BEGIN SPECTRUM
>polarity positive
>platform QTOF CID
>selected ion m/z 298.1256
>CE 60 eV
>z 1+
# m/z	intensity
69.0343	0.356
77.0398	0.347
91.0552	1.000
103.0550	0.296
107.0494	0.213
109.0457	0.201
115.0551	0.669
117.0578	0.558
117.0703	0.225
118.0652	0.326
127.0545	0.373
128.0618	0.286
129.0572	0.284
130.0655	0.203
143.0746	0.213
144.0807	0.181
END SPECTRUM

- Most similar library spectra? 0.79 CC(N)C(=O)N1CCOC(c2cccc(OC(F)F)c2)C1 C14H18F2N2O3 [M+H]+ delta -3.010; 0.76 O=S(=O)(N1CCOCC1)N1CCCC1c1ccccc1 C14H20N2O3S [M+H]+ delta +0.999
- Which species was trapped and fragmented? [M+H]+
- Composition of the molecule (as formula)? C15H17F2NO3
- Structure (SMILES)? O=C(C1CC1)N1CCOC(c2cccc(OC(F)F)c2)C1
